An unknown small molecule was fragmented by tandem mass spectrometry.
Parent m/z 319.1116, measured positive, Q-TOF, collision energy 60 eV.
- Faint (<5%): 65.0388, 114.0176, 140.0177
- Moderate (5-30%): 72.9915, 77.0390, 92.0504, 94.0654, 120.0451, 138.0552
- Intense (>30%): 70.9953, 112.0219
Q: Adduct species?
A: [M+H]+
Q: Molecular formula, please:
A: C16H18N2O3S
Q: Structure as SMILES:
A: Cc1nc(CC(=O)Nc2ccc(C(=O)OC(C)C)cc2)cs1
